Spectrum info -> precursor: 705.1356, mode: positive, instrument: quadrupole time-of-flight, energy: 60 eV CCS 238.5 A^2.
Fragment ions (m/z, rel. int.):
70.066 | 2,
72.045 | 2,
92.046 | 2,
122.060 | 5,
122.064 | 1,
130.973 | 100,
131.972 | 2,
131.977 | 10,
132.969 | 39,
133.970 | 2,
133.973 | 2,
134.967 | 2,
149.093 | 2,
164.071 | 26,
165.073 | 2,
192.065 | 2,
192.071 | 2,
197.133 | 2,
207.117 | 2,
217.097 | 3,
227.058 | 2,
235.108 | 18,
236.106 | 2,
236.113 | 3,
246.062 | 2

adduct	[2M+H]+
formula	C16H17ClN2O3S
rdbe	9
smiles	CC(=O)Nc1ccc(OCC(=O)N(C)Cc2ccc(Cl)s2)cc1
